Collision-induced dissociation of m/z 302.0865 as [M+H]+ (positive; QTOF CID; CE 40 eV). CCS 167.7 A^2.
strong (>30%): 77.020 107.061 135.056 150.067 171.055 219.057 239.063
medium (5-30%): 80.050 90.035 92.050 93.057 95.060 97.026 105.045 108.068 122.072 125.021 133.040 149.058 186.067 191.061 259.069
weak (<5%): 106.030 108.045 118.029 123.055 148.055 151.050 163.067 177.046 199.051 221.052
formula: C11H10F3N5O2
name: 4,4,4-trifluoro-N-[4-(5-oxo-4,5-dihydro-1H-1,2,3,4-tetrazol-1-yl)phenyl]butanamide
smiles: O=C(CCC(F)(F)F)Nc1ccc(-n2nn[nH]c2=O)cc1
